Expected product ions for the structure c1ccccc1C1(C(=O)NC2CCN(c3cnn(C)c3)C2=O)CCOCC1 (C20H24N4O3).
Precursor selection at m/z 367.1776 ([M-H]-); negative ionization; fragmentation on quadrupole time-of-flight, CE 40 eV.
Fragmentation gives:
strong (>30%): 161.0967
medium (5-30%): 141.0703 159.0797
weak (<5%): 149.0832 205.0720
